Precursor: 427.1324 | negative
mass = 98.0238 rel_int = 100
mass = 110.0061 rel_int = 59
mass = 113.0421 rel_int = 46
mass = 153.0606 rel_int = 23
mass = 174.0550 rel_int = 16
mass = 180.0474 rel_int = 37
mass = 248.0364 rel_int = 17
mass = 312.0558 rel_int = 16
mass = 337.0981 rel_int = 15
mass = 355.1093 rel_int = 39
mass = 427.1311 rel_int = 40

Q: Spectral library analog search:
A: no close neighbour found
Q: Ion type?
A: [M-H]-
Q: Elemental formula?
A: C22H24N2O5S
Q: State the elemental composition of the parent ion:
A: C22H23N2O5S-
Q: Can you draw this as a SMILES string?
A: CCOC(=O)c1c(CC(C)C)csc1NC(=O)c1cccc(N2C(=O)CCC2=O)c1
Q: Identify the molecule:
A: ethyl 2-[[3-(2,5-dioxopyrrolidin-1-yl)benzoyl]amino]-4-(2-methylpropyl)thiophene-3-carboxylate
Q: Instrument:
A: Orbitrap ID-X
Q: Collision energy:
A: stepped or merged NCE 20/45/60
